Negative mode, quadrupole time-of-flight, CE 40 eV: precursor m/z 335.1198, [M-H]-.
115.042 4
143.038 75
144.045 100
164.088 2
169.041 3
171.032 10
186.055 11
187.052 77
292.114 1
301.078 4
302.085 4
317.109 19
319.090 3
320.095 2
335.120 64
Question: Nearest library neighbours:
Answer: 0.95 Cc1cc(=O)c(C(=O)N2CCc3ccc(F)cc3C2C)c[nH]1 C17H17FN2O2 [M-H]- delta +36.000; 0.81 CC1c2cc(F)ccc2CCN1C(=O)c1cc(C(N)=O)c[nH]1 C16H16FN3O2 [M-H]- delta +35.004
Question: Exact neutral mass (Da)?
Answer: 336.1274
Question: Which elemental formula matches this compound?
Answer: C20H17FN2O2
Question: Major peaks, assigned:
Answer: 317.109 C20H14FN2O-; 187.052 C10H7N2O2-; 186.055 C11H8NO2-; 144.045 C9H6NO-; 143.038 C9H5NO-
Question: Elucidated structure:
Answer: CC1c2ccc(F)cc2CCN1C(=O)c1c[nH]c2ccccc2c1=O
